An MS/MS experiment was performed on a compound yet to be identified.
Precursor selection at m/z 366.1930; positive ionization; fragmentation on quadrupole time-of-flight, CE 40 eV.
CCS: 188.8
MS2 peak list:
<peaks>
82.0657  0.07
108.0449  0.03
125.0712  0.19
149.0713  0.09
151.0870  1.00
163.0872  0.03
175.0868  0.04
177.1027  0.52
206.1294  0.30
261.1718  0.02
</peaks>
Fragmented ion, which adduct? [M+H]+. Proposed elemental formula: C20H23N5O2. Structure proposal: COc1ccnc(N2CCN(Cc3nc4ccccc4c(=O)n3C)CC2)c1.
